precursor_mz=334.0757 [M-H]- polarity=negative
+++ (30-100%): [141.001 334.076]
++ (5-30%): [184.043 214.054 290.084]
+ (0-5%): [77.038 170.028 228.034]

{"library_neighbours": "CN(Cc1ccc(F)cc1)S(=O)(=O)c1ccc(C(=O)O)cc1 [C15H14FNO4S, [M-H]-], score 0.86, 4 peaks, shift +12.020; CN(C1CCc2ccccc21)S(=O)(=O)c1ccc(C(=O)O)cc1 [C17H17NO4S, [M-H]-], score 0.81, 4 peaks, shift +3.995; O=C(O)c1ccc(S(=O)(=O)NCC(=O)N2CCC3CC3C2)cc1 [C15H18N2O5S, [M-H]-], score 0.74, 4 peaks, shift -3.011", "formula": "C16H17NO5S", "precursor_ion": "C16H16NO5S-", "neutral_losses": "CO2 (carbon dioxide) to 290.084", "smiles": "COc1ccccc1CN(C)S(=O)(=O)c1cccc(C(=O)O)c1", "instrument": "Bruker timsTOF Pro 2", "collision_energy": "20 eV", "ccs": "195.3"}
